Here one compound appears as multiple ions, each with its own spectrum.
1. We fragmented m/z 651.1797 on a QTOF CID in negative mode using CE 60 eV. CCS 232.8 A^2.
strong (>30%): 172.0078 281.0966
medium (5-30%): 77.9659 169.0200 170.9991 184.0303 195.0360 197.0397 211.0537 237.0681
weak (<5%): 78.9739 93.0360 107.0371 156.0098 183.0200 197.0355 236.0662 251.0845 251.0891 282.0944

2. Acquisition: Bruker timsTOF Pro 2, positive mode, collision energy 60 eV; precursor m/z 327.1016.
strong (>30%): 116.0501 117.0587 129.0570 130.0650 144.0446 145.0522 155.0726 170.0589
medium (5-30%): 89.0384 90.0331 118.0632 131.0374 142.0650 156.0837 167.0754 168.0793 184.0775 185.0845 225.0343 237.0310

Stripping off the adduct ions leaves 326.0935 from 651.1797 as [2M-H]-, 326.0943 from 327.1016 as [M+H]+.
- Formula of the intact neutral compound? C14H18N2O5S
- Fragment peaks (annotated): from the [2M-H]- precursor, 281.0966 C13H17N2O3S-; 211.0537 C9H11N2O2S-; 172.0078 C6H6NO3S-; 78.9739 HNO2S-; 77.9659 NO2S-
- SMILES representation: NS(=O)(=O)c1ccc(N2CCOC(C3CC3)C2)c(C(=O)O)c1
